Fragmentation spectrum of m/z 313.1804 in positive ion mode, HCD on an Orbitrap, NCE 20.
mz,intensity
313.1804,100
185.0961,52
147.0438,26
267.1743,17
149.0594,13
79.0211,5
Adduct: [M+H-H2O]+
Formula: C20H26O4
Precursor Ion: C20H25O3+
Class: Prenol lipids / Diterpenoids
Groups: carboxylic acid; ketone; alcohol; benzene ring
Name: 15-Hydroxy-7-oxodehydroabietic acid
Smiles: CC(C)(O)c1ccc2c(c1)C(=O)CC1C(C)(C(=O)O)CCCC21C
